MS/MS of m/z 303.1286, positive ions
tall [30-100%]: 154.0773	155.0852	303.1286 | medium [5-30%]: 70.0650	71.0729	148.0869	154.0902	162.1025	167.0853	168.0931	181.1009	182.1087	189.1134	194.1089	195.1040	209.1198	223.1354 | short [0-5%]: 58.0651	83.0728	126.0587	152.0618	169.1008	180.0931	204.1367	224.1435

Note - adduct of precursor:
[M+H]+
What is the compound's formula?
C12H19FN4O2S
Molecular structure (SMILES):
CCc1ncnc(N2CCC(N(C)S(C)(=O)=O)C2)c1F
Which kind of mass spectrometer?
Orbitrap ID-X
Which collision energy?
NCE 45
